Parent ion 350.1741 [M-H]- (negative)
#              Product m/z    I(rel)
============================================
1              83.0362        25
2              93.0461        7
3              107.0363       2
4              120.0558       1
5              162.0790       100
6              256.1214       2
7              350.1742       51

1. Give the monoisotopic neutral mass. 351.1808
2. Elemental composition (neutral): C18H21N7O
3. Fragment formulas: 162.0790 C7H8N5-; 93.0461 C5H5N2-
4. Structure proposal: Cc1nc2ncnn2c(N2CCC(C(=O)Nc3cccnc3)CC2)c1C
5. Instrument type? Bruker timsTOF Pro 2
6. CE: 20/40/60 eV combined
7. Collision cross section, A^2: 191.5
